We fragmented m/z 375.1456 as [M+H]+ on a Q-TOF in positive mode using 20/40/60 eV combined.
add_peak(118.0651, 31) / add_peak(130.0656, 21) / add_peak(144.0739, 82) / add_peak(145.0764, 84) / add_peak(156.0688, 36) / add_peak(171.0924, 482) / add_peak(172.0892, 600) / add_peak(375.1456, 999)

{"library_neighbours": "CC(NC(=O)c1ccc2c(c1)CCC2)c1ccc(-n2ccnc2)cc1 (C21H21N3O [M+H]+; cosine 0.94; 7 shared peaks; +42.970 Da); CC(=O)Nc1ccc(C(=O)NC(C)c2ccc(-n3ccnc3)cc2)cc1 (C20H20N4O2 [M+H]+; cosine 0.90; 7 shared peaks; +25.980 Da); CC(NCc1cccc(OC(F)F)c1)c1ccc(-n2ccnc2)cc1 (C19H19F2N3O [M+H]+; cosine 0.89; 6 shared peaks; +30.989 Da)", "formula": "C21H18N4O3", "fragments": "172.0892 C10H10N3+, 171.0924 C11H11N2+, 145.0764 C9H9N2+", "smiles": "CC(NC(=O)c1ccc2c(c1)C(=O)N(C)C2=O)c1ccc(-n2ccnc2)cc1"}
